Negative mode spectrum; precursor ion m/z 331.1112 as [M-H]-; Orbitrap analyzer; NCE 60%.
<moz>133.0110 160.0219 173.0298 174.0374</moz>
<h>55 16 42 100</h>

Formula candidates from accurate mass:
C17H20N2O3S (-3.0 ppm), C8H22FN6O3PS (-3.3 ppm), C7H16ClF3N10 (-4.6 ppm); 37 CHNOPSFCl formulas within 5 ppm
From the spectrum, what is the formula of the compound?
C17H20N2O3S
What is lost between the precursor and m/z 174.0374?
C7H11NO3
Hydrogen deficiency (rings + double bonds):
9
Translate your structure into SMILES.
CCCNC(=O)Nc1cc(-c2ccccc2)sc1C(=O)OCC
